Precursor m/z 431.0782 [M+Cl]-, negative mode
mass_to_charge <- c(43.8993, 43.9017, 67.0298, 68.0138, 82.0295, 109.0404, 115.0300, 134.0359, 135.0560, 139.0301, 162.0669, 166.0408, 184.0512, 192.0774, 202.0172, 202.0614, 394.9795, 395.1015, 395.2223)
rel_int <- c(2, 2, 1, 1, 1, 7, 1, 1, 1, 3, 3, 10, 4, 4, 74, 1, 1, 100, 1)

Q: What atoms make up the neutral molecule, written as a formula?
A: C19H17ClN6O2
Q: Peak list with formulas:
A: 395.1015 C19H16ClN6O2-; 202.0172 C10H5ClN3-; 192.0774 C9H10N3O2-; 166.0408 C10H4N3-; 109.0404 C5H5N2O-
Q: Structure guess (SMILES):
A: CC(=O)c1cc(C(=O)NC(C)Cn2ccc(-c3ccc(C#N)c(Cl)c3)n2)[nH]n1
Q: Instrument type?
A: Orbitrap ID-X, MSn scans merged into one pseudo-MS2
Q: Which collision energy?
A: stepped or merged NCE 15/20/40/60
